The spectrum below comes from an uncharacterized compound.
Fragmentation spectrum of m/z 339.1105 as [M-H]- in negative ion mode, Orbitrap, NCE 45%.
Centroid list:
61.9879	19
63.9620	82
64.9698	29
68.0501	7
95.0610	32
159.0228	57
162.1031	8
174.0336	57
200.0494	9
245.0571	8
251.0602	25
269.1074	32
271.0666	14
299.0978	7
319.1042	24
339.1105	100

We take [M-H]-, so the intact neutral weighs 339.1105 + 1.0073 = 340.1178 Da.
Filtering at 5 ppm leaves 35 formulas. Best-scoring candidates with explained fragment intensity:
C10H16N10O2S -0.2 ppm, 77%
C12H19F3N4O2S -0.9 ppm, 89%
C9H18ClFN8O3 +1.0 ppm, 60%
C10H13F5N8 -1.6 ppm, 57%
C13H23F2N2O2PS -2.4 ppm, 63%
C12H19F3N4O2S explains m/z 319.1042 as C12H17F2N4O2S-, a fragment for which C10H16N10O2S has no subformula.
Assigned: C12H19F3N4O2S; ppm error -0.9; rings + double bonds 4.
Annotated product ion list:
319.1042 C12H17F2N4O2S-, loss of hydrogen fluoride (FH)
271.0666 C10H12FN4O2S-, loss of C2H6F2
269.1074 C11H17N4O2S-, loss of CHF3
200.0494 C7H10N3O2S-, loss of C5H8F3N
174.0336 C5H8N3O2S-, loss of C7H10F3N
159.0228 C5H7N2O2S-, loss of C7H11F3N2
95.0610 C5H7N2-, loss of C7H11F3N2O2S
64.9698 HO2S-, loss of C12H17F3N4
63.9620 O2S-, loss of C12H18F3N4
Fragment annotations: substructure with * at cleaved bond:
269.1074 *CN1CCC(NS(=O)(=O)c2c(C)cnn2C)CC1
174.0336 *NS(=O)(=O)c1c(C)cnn1C
159.0228 *S(=O)(=O)c1c(C)cnn1C
95.0610 *c1c(C)cnn1C
Correct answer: C1CN(CC(F)(F)F)CCC1NS(=O)(=O)c1c(C)cnn1C with formula C12H19F3N4O2S
